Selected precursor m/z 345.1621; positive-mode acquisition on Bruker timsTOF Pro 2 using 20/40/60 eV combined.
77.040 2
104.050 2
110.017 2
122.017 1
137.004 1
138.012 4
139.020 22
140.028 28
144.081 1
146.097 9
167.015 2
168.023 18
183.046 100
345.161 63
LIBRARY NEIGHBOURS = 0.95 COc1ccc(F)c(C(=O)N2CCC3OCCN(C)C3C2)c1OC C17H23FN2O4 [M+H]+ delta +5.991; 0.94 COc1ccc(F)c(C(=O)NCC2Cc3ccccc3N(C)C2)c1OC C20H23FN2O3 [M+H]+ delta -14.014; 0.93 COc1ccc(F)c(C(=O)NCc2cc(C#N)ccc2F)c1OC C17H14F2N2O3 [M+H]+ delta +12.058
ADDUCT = [M+H]+
NEUTRAL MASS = 344.1536
CANDIDATE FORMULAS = C17H26FO4P (-1.3 ppm), C19H21FN2O3 (+3.5 ppm), C22H20N2O2 (+6.8 ppm), C14H21F5N2O2 (+7.3 ppm), C14H30ClFN2S2 (+7.3 ppm); 62 CHNOPSFCl formulas within 10 ppm
FORMULA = C19H21FN2O3
RDBE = 10
SMILES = COc1ccc(F)c(C(=O)NC2CCN(c3ccccc3)C2)c1OC
